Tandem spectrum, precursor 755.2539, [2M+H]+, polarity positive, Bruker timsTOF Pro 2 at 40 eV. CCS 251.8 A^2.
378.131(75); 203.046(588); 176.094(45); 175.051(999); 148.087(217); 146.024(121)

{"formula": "C18H15N7O3", "precursor_ion": "C36H31N14O6+", "fragments": "378.131 C18H16N7O3+, 203.046 C10H7N2O3+, 176.094 C8H10N5+, 175.051 C9H7N2O2+, 146.024 C8H4NO2+", "groups": "amide, benzene ring, pyrimidine", "name": "2-(2,4-dioxo-1,2,3,4-tetrahydroquinazolin-3-yl)-N-[4-methyl-3-(1H-1,2,3,4-tetrazol-1-yl)phenyl]acetamide", "smiles": "Cc1ccc(NC(=O)Cn2c(=O)[nH]c3ccccc3c2=O)cc1-n1cnnn1"}
